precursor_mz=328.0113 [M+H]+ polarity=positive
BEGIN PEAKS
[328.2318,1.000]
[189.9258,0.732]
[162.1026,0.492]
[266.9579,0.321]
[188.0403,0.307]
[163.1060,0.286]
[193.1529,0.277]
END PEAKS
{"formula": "C12H14BrN3OS", "instrument": "Orbitrap ID-X", "collision_energy": "NCE 45"}
